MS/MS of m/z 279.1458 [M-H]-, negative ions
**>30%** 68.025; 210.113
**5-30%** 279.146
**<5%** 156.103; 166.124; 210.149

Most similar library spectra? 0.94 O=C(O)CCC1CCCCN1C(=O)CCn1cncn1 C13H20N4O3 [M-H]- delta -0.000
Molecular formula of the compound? C13H20N4O3
Which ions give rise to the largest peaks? 210.113 C11H16NO3-, 166.124 C10H16NO-, 68.025 C2H2N3-
Canonical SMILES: O=C(O)CCC1CCCN(C(=O)CCn2cncn2)C1
Which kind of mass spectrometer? Orbitrap ID-X
Collision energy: stepped or merged NCE 20/30/60
